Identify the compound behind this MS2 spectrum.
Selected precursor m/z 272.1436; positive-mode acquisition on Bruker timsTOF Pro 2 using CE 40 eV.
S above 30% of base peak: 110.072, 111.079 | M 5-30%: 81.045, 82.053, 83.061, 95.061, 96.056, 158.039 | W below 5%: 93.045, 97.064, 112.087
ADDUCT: [M+H]+
NEUTRAL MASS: 271.1354
PRECURSOR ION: C12H22N3O2S+
FRAGMENTS: 158.039 C5H8N3OS+; 110.072 C5H8N3+; 96.056 C4H6N3+; 83.061 C4H7N2+; 81.045 C4H5N2+
FORMULA: C12H21N3O2S
RDBE: 4
GROUPS: aniline nitrogen, sulfonamide, pyrazole
SMILES: C1CCCC1CCS(=O)(=O)N(C)c1ccn(C)n1
